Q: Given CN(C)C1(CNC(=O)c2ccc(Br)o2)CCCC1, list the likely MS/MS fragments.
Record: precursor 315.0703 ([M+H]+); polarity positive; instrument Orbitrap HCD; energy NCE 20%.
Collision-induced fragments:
strong [above 30% of base peak]: [270.0130,315.0709]
medium [5-30%]: [46.0652,189.9501,201.9501]
weak [below 5%]: [81.0699,110.0964,172.9240]
